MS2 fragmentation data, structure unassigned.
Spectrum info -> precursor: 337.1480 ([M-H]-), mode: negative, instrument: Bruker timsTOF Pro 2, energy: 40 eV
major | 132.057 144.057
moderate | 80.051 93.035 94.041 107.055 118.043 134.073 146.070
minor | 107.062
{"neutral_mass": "338.1554", "precursor_ion": "C16H19F2N4O2-", "fragments": "146.070 C8H8N3-; 144.057 C8H6N3-; 132.057 C7H6N3-; 107.055 C4H7F2N-; 93.035 C6H5O-", "formula": "C16H20F2N4O2", "rdbe": "8", "groups": "amide; alcohol; pyridine; pyrazole", "smiles": "Cc1nn(CC(=O)NCC2(O)CCC(F)(F)CC2)c2ncccc12"}
